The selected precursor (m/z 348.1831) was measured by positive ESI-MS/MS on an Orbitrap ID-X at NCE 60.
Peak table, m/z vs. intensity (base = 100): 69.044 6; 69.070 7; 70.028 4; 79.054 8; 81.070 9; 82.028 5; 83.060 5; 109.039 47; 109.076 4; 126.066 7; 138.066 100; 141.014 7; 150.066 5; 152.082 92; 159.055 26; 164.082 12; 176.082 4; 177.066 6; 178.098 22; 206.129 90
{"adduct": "[M+H]+", "formula": "C17H22FN5O2", "name": "2-(4-{[(6-ethyl-5-fluoropyrimidin-4-yl)oxy]methyl}piperidin-1-yl)-4-methoxypyrimidine", "smiles": "CCc1ncnc(OCC2CCN(c3nccc(OC)n3)CC2)c1F"}
